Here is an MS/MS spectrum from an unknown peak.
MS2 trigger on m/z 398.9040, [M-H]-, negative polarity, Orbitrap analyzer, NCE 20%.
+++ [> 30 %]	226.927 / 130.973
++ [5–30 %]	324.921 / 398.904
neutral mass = 399.9122
precursor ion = C12H8BrN4OS3-
fragments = 226.927 C7H4BrN2S-
formula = C12H9BrN4OS3
rdbe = 10
groups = amide; thioether; benzene ring; thiazole; aryl bromide
smiles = Cc1nnc(SCC(=O)Nc2nc3ccc(Br)cc3s2)s1
